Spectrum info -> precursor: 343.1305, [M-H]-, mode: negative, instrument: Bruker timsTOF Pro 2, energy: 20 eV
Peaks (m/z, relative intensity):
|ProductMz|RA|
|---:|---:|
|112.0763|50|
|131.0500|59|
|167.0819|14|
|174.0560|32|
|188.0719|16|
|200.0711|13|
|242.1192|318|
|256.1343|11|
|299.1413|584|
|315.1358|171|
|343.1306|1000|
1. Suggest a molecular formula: C18H20N2O5
2. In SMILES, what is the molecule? CNC(=O)C1CCC(C(=O)O)N(C(=O)c2coc3c(C)cccc23)C1
3. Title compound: (2S,5S)-1-(7-methyl-1-benzofuran-3-carbonyl)-5-(methylcarbamoyl)piperidine-2-carboxylic acid
